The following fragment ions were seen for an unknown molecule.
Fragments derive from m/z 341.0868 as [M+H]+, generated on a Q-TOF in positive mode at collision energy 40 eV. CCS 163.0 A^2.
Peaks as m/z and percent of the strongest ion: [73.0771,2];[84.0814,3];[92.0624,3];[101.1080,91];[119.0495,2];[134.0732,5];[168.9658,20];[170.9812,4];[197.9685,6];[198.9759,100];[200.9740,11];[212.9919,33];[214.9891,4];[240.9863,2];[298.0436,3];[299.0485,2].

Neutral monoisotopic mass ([M+H]+): 341.0868 - 1.0073 = 340.0795 Da
Allowing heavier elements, C15H21BrN2O2 fits at +2.6 ppm (RDBE 6).
Identify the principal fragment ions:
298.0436 C13H17BrNO2+, loss of C2H5N
212.9919 C9H10BrO+, loss of C6H12N2O
198.9759 C8H8BrO+, loss of C7H14N2O
197.9685 C8H7BrO+, loss of C7H15N2O
170.9812 C7H8Br+, loss of C8H14N2O2
168.9658 C7H6Br+, loss of C8H16N2O2
134.0732 C9H10O+, loss of C6H12BrN2O
101.1080 C5H13N2+, loss of C10H9BrO2
Which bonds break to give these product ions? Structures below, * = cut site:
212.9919 *CCc1cc(Br)ccc1OC
198.9759 *Cc1cc(Br)ccc1OC
197.9685 *Cc1cc(Br)ccc1OC
170.9812 *Cc1cc(Br)ccc1*
Name: 3-(5-bromo-2-methoxyphenyl)-1-(1,4-diazepan-1-yl)propan-1-one; Formula: C15H21BrN2O2; SMILES: COc1ccc(Br)cc1CCC(=O)N1CCCNCC1
